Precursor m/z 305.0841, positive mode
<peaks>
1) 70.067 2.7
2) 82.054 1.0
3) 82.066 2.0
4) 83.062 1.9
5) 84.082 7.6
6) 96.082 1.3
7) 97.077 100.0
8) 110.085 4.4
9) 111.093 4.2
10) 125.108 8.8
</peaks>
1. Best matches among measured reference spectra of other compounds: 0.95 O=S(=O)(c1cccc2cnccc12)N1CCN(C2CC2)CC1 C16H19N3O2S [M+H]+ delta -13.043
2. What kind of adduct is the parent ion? [M+H]+
3. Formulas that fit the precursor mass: C10H15F3O7 (-0.5 ppm), C11H17ClN4O2S (+2.5 ppm), C8H15ClF2N4O4 (+6.0 ppm); 61 CHNOPSFCl formulas within 10 ppm
4. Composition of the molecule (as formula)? C11H17ClN4O2S
5. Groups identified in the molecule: tertiary amine; sulfonamide; piperazine; pyrazole; aryl chloride
6. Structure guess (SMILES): Cn1ncc(Cl)c1S(=O)(=O)N1CCN(C2CC2)CC1
7. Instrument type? Bruker timsTOF Pro 2
8. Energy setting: 60 eV
9. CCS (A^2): 161.5
